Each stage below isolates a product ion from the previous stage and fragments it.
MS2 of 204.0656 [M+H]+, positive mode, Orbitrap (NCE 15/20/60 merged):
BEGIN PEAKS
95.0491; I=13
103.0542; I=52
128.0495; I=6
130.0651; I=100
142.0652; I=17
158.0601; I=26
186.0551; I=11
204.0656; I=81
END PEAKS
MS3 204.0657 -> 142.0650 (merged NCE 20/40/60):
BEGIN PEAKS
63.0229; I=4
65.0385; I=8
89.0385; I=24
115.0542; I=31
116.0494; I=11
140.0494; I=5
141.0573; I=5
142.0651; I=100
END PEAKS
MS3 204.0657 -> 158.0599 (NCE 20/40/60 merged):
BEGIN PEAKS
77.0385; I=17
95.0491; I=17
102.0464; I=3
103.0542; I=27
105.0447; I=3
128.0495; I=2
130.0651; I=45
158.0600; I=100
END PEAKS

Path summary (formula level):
C11H10NO3+ -(CH2O3)-> C10H8N+
C11H10NO3+ -(CH2O2)-> C10H8NO+
formula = C11H9NO3
smiles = Cc1cccc2c(=O)c(C(=O)O)c[nH]c12
